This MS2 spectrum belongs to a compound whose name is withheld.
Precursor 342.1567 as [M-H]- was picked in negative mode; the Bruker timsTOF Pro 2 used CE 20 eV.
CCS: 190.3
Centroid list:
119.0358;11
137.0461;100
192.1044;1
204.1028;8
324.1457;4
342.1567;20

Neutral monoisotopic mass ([M-H]-): 342.1567 + 1.0073 = 343.1640 Da
42 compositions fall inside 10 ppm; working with C17H21N5O3 (-1.3 ppm; RDBE 10).
Formulas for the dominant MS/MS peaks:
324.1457 C17H18N5O2-, loss of water (H2O)
204.1028 C12H14NO2-, loss of C5H6N4O
137.0461 C5H5N4O-, loss of C12H15NO2
119.0358 C5H3N4-, loss of C12H17NO3
Matched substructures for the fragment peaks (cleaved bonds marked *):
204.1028 *CC(Cc1ccc(OCC)cc1)C(N)=O
137.0461 *NC(=O)c1nccnc1N
Hit: 3-[(3-aminopyrazin-2-yl)formamido]-2-[(4-ethoxyphenyl)methyl]propanamide, C17H21N5O3, CCOc1ccc(CC(CNC(=O)c2nccnc2N)C(N)=O)cc1
